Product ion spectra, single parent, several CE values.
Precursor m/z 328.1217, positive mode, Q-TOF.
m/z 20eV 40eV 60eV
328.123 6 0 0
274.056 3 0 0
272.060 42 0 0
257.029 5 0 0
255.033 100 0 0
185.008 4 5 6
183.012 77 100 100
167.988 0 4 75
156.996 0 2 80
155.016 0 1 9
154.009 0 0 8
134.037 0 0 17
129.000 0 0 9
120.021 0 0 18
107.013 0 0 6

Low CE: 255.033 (C11H11O5S+) most intense. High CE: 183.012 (C8H7O3S+) most intense.
1. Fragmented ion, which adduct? [M+H]+
2. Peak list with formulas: 272.060 C11H14NO5S+; 255.033 C11H11O5S+; 183.012 C8H7O3S+; 156.996 C6H5O3S+; 134.037 C8H6O2+; 120.021 C7H4O2+
3. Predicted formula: C15H21NO5S
4. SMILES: CC(C)(C)NC(=O)CCS(=O)(=O)c1ccc2c(c1)OCCO2
5. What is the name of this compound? N-tert-butyl-3-(2,3-dihydro-1,4-benzodioxine-6-sulfonyl)propanamide
